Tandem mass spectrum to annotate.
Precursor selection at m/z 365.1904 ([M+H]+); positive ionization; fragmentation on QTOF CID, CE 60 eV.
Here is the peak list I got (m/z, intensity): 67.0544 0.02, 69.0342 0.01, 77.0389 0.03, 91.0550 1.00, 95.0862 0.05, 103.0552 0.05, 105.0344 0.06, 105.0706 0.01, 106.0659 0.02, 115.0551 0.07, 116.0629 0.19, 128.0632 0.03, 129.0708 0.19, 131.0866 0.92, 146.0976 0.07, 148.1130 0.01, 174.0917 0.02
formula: C19H28N2O3S
smiles: CS(=O)(=O)C1(CNC(=O)N2CCC(c3ccccc3)C2)CCCCC1
